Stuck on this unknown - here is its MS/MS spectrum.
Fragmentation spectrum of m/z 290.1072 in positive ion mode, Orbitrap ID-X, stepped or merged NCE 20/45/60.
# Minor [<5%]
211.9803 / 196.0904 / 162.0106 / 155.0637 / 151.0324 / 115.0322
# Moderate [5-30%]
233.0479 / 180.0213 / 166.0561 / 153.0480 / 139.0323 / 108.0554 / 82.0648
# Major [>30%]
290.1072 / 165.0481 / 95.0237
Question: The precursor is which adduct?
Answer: [M+H]+
Question: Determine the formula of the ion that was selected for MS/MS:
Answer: C13H16N5OS+
Question: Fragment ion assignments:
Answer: 165.0481 C8H9N2S+, 153.0480 C7H9N2S+, 95.0237 C4H3N2O+
Question: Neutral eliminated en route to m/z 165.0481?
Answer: C5H7N3O
Question: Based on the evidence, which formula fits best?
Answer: C13H15N5OS
Question: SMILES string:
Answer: Cc1cn2c(CN(C)C(=O)c3cn[nH]c3)c(C)nc2s1
